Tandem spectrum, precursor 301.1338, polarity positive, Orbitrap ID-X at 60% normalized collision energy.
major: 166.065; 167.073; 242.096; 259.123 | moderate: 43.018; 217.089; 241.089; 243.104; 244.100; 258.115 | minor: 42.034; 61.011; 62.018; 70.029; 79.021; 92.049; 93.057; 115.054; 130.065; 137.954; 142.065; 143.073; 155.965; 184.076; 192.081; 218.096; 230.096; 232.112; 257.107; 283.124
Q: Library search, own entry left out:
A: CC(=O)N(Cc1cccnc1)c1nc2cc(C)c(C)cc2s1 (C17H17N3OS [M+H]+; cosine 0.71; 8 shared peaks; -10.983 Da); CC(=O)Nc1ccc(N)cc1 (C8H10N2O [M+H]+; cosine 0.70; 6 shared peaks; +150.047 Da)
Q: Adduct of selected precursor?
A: [M+H]+
Q: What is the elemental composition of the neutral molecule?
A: C20H16N2O
Q: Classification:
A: Carbazoles
Q: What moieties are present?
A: amide, benzene ring, indole
Q: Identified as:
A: GeA-69
Q: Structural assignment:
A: CC(=O)Nc1ccccc1-c1cccc2c1[nH]c1ccccc12
